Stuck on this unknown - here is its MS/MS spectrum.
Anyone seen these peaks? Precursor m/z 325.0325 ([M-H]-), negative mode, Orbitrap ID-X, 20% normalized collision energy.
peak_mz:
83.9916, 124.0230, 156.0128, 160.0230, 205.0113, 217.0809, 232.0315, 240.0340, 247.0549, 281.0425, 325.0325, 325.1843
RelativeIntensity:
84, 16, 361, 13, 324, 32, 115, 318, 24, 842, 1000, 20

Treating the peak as [M-H]- leaves a neutral of 325.0325 + 1.0073 = 326.0398 Da.
Of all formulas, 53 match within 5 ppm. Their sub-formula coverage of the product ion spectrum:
C11H8F2N6O2S +0.1 ppm, 98%
C13H14N2O4S2 +0.9 ppm, 100%
C8H15ClN6O2S2 +3.5 ppm, 82%
Parsimony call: C13H14N2O4S2 (+0.9 ppm, RDBE 8) beats C11H8F2N6O2S, which covers the fragments equally but needs more heteroatom kinds.
Product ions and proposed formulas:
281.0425 C12H13N2O2S2-, loss of carbon dioxide (CO2)
240.0340 C10H10NO4S-, loss of C3H3NS
205.0113 C6H9N2O2S2-, loss of C7H4O2
156.0128 C6H6NO2S-, loss of C7H7NO2S
83.9916 C3H2NS-, loss of C10H11NO4S
Give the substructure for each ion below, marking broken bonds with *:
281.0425 *c1cccc(S(=O)(=O)NC(C)(C)c2nccs2)c1
240.0340 *C(C)(C)NS(=O)(=O)c1cccc(C(=O)O)c1
205.0113 *S(=O)(=O)NC(C)(C)c1nccs1
156.0128 *NS(=O)(=O)c1cccc(*)c1
The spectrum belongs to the C13H14N2O4S2 compound CC(C)(NS(=O)(=O)c1cccc(C(=O)O)c1)c1nccs1.
